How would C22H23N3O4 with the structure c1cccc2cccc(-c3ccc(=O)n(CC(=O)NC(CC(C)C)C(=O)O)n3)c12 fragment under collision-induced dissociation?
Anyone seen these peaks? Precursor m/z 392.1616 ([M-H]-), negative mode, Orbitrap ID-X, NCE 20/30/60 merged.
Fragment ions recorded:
392.1596  1.00 = C22H22N3O4-
221.0705  0.24 = C14H9N2O-
208.0753  0.20
207.0674  0.35
156.0654  0.67 = C7H10NO3-
139.0866  0.36
130.0863  0.67 = C6H12NO2-
41.9979  0.28 = CNO-
